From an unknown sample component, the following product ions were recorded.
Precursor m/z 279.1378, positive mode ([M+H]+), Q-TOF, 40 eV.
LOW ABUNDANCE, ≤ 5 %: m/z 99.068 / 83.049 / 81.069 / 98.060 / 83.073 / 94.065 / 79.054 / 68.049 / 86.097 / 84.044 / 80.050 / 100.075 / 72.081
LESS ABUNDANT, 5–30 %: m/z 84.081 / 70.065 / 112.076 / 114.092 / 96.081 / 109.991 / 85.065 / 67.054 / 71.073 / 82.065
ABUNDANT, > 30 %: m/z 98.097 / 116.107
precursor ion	C11H23N2O4S+
fragments	116.107 C6H14NO+; 114.092 C6H12NO+; 112.076 C6H10NO+; 98.097 C6H12N+; 96.081 C6H10N+; 85.065 C5H9O+; 84.081 C5H10N+; 70.065 C4H8N+
formula	C11H22N2O4S
rdbe	2
groups	sulfonamide, morpholine
smiles	CC1CN(S(=O)(=O)NCC2CCCO2)CC(C)O1
name	2,6-dimethyl-N-[(oxolan-2-yl)methyl]morpholine-4-sulfonamide
